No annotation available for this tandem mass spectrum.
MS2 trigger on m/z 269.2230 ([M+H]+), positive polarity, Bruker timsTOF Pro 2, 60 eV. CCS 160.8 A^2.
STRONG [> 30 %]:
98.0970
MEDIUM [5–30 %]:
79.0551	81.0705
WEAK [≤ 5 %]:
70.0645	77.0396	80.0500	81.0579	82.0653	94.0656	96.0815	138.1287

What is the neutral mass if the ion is [M+H]+? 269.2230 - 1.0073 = 268.2157 Da.
2 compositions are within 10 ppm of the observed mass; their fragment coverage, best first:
C15H28N2O2 +2.4 ppm, 96%
C8H25FN8O +8.2 ppm, 12%
Assigning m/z 138.1287 as C9H16N+ works for C15H28N2O2; the same peak has no subformula in C8H25FN8O.
The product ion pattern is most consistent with C15H28N2O2 (mass error +2.4 ppm, RDBE 3).
Peak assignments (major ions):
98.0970 C6H12N+, loss of C9H17NO2
96.0815 C6H10N+, loss of C9H19NO2
81.0705 C6H9+, loss of C9H20N2O2
79.0551 C6H7+, loss of C9H22N2O2
77.0396 C6H5+, loss of C9H24N2O2
Explained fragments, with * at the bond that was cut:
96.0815 *CC1CCN(*)CC1
The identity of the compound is CCNCC1CCN(C(=O)C2CCOC2CC)CC1, formula C15H28N2O2.
